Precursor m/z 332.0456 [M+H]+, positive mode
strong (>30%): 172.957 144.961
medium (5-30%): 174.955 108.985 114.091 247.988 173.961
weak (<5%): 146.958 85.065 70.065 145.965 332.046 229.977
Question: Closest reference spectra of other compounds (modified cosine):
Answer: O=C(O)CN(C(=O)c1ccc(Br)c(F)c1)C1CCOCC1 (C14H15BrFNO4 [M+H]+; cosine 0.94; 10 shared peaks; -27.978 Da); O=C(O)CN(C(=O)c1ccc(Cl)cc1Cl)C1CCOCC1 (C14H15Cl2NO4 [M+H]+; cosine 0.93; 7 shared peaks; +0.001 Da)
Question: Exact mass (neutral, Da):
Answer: 331.0378
Question: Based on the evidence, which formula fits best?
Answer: C14H15Cl2NO4
Question: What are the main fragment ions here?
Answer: 247.988 C9H8Cl2NO3+; 172.957 C7H3Cl2O+; 144.961 C6H3Cl2+; 114.091 C6H12NO+; 108.985 C6H2Cl+
Question: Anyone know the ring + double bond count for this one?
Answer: 7
Question: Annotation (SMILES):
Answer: O=C(O)CN(C(=O)c1ccc(Cl)c(Cl)c1)C1CCOCC1
Question: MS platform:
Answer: Bruker timsTOF Pro 2
Question: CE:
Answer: stepped 20/40/60 eV
Question: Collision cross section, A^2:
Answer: 246.3
